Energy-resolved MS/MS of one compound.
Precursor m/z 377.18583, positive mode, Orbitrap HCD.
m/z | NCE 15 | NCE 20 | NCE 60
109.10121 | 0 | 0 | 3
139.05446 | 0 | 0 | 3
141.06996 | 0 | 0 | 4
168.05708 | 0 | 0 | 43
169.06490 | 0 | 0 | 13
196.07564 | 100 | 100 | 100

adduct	[M+H]+
fragments	196.07564 C13H10NO+, 169.06490 C12H9O+, 168.05708 C12H8O+
formula	C23H24N2O3
smiles	CC12CCC(C(=O)N(CNc3ccc4c(c3)oc3ccccc34)C1=O)C2(C)C
name	3-[(dibenzo[b,d]furan-3-ylamino)methyl]-1,8,8-trimethyl-3-azabicyclo[3.2.1]octane-2,4-dione
